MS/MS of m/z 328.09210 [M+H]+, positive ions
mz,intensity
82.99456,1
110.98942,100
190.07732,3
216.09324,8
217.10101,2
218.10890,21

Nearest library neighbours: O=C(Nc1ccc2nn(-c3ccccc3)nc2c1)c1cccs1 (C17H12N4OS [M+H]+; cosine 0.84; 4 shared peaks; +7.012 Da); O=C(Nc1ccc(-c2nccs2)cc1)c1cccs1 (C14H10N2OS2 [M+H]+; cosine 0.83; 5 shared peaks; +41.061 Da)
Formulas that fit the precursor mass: C8H14F5N3O5 (-1.6 ppm), C17H14FN3OS (+2.0 ppm), C9H18F4NO5P (-3.2 ppm); 33 CHNOPSFCl formulas within 5 ppm
Which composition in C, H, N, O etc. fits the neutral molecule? C17H14FN3OS
Neutral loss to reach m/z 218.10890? C5H2OS
2D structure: O=C(c1ccsc1)N1CCCn2cc(-c3ccccc3F)nc21
Which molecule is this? 2-(2-FLUOROPHENYL)-8-(THIOPHENE-3-CARBONYL)-5H,6H,7H,8H-IMIDAZO[1,2-A]PYRIMIDINE
MS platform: Orbitrap ID-X
Energy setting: NCE 60
